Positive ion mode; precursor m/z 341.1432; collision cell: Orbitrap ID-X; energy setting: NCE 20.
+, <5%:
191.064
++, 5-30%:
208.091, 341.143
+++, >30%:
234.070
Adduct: [M+H]+
Candidate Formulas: C18H20N4OS (+0.4 ppm), C10H22ClFN8S (-0.4 ppm), C10H16N10O4 (+1.0 ppm), C13H24O10 (-3.0 ppm), C20H21ClN2O (+4.9 ppm); 32 CHNOPSFCl formulas within 5 ppm
Formula: C18H20N4OS
Smiles: Cc1ccccc1NC(=O)NCCc1nc(-c2cccs2)cn1C
